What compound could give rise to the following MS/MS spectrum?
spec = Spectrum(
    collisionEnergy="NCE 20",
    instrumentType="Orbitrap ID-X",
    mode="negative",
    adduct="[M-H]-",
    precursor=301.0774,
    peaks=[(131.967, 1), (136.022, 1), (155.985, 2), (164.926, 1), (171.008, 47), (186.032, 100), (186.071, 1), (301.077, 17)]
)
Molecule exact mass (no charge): 302.0856
PRECURSOR_FORMULA: C13H18ClN2O2S-
Peak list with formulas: 186.032 C8H9ClNO2-, 171.008 C7H6ClNO2-
What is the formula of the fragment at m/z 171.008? C7H6ClNO2-
Neutral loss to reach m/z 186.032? C5H9NS
Which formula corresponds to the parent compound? C13H19ClN2O2S
Sum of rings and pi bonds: 5
Which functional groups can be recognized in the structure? methoxy, aniline nitrogen, benzene ring, aryl chloride
Structure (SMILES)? CC(C)CNC(=S)Nc1cc(OC)c(Cl)cc1OC
